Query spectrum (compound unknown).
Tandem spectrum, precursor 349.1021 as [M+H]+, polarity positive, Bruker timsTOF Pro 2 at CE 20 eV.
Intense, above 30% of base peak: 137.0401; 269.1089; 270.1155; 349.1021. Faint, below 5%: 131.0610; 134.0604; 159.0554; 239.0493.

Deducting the [M+H]+ adduct from the precursor gives 349.1021 - 1.0073 = 348.0948 Da.
We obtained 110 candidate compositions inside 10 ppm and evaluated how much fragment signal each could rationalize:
C18H21O3PS -0.2 ppm, 97%
C19H21ClO2S -0.7 ppm, 97%
C17H17FN2O3S +1.2 ppm, 100%
C14H18F2N2O4S -2.0 ppm, 100%
C15H22FO4PS -3.5 ppm, 98%
Both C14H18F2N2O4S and C17H17FN2O3S rationalize the MS/MS pattern to the same extent, and the correct formula is C17H17FN2O3S (+1.2 ppm, RDBE 10).
Fragments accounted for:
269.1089 C16H14FN2O+, loss of CH4O2S
159.0554 C9H7N2O+, loss of C8H11FO2S
137.0401 C8H6FO+, loss of C9H12N2O2S
134.0604 C8H8NO+, loss of C9H10FNO2S
Pieces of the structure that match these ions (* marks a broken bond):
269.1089 *N1CCc2c(NC(=O)c3ccc(F)c(C)c3)cccc21
159.0554 *C(=O)Nc1cccc2c1CCN2*
137.0401 *C(=O)c1ccc(F)c(C)c1
134.0604 *NC(=O)c1ccc(*)c(C)c1
The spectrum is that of 4-fluoro-N-(1-methanesulfonyl-2,3-dihydro-1H-indol-4-yl)-3-methylbenzamide, C17H17FN2O3S, SMILES S(C)(=O)(=O)N1CCc2c(NC(=O)c3ccc(F)c(C)c3)cccc21.
